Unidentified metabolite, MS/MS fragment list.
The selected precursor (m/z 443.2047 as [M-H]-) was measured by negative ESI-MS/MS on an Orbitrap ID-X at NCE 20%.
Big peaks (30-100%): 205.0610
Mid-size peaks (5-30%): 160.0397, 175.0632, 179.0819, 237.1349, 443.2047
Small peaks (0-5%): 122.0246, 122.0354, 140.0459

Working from [M-H]-: M = 443.2047 + 1.0073 = 444.2120 Da.
Entry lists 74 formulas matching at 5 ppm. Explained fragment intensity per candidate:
C21H28N6O5 -0.3 ppm, 100%
C16H29ClN10O3 +1.6 ppm, 100%
C15H29N10O4P +2.0 ppm, 100%
Parsimony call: C21H28N6O5 (-0.3 ppm, RDBE 11) beats C16H29ClN10O3, which covers the fragments equally but needs more heteroatom kinds.
Diagnostic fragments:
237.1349 C11H17N4O2-, loss of C10H10N2O3
205.0610 C10H9N2O3-, loss of C11H18N4O2
179.0819 C9H11N2O2-, loss of C12H16N4O3
175.0632 C8H7N4O-, loss of C13H20N2O4
160.0397 C9H6NO2-, loss of C12H21N5O3
Putative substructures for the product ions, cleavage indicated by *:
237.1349 *Nc1cnn(CC(=O)N2CC(C)OC(C)C2)c1
205.0610 *C(=O)NC(CC)c1cccc([N+](=O)[O-])c1
179.0819 *NC(CC)c1cccc([N+](=O)[O-])c1
With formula C21H28N6O5, the structure that explains the spectrum is n1(CC(=O)N2CC(C)OC(C)C2)cc(NC(=O)NC(CC)c2cccc([N+](=O)[O-])c2)cn1.
